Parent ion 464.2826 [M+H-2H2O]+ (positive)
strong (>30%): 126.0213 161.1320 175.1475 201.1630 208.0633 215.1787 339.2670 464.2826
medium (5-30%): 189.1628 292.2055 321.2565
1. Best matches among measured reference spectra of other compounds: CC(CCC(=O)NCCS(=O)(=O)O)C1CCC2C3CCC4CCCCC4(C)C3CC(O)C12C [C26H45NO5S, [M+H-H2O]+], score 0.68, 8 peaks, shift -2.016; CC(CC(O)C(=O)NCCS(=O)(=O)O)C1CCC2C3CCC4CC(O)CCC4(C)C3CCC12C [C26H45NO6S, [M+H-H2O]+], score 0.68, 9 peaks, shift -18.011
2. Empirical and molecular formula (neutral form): C26H45NO6S
3. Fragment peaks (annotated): 339.2670 C24H35O+; 215.1787 C16H23+; 208.0633 C7H14NO4S+; 201.1630 C15H21+; 126.0213 C2H8NO3S+
4. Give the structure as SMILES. CC(CCC(=O)NCCS(=O)(=O)O)C1CCC2C3C(O)CC4CC(O)CCC4(C)C3CCC12C
5. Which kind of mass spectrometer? Orbitrap ID-X
6. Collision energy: 20% (normalized)
